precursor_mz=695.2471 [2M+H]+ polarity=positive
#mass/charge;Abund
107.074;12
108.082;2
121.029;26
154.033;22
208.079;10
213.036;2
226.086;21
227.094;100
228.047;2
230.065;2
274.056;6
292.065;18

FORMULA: C18H21NO4S
PRECURSOR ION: C36H43N2O8S2+
RDBE: 9
GROUPS: amide, sulfone, phenol, benzene ring
SMILES: CC(C)(C)S(=O)(=O)Cc1cccc(NC(=O)c2ccccc2O)c1
INSTRUMENT: Bruker timsTOF Pro 2
COLLISION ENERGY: 60 eV
CCS: 238.1
